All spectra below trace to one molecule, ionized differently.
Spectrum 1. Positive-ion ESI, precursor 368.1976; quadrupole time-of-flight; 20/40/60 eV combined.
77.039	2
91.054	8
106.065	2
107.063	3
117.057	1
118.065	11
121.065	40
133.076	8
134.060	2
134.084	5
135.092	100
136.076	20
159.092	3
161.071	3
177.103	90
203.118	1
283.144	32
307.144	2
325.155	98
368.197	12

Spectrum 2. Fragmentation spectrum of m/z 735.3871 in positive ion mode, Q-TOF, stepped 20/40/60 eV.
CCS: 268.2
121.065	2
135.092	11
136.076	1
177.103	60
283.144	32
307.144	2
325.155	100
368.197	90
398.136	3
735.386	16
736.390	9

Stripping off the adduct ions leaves 367.1903 from 368.1976 as [M+H]+, 367.1899 from 735.3871 as [2M+H]+.
1. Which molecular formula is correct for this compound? C21H25N3O3
2. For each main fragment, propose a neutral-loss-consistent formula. from the [M+H]+ precursor, 325.155 C19H21N2O3+, 283.144 C17H19N2O2+, 177.103 C10H13N2O+, 135.092 C8H11N2+, 121.065 C8H9O+
3. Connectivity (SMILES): COc1cccc(CC(=O)N2CCc3ccc(NC(=O)CC(C)N)cc32)c1
